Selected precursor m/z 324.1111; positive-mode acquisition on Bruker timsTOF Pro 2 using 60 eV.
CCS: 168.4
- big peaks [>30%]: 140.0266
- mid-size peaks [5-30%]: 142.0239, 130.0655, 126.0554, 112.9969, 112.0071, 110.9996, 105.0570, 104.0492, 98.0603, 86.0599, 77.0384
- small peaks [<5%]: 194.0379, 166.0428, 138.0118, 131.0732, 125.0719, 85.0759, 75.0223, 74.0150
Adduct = [M+H]+
Fragments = 140.0266 C7H7ClN+; 105.0570 C7H7N+; 86.0599 C4H8NO+
Diagnostic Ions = 77.0384 = phenyl
Formula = C15H18ClN3O3
Smiles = CC(=O)NCCNC(=O)C1CC(=O)N(c2cccc(Cl)c2)C1
